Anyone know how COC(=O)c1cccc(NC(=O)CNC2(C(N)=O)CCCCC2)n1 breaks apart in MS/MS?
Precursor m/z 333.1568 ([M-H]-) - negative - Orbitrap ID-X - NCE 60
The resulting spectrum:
# INTENSE [> 30 %]
93.0453, 151.0507, 181.0976
# MODERATE [5–30 %]
41.9981, 91.0296, 92.0375, 108.0324, 121.0401, 123.0559
# FAINT [≤ 5 %]
71.0245, 138.0919, 163.0871
